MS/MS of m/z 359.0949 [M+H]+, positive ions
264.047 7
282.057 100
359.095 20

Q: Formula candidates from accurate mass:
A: C17H12F2N4O3 (-0.3 ppm), C13H24Cl2N2O3S (-2.4 ppm), C12H21ClF5O2P (-3.2 ppm), C10H9F3N10O2 (+4.0 ppm); 65 CHNOPSFCl formulas within 5 ppm
Q: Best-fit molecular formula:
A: C17H12F2N4O3
Q: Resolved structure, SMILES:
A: CC1COc2c(F)c(F)cc3c(=O)c(C(=O)Nc4ncccn4)cn1c23
Q: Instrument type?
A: Orbitrap ID-X
Q: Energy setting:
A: NCE 20
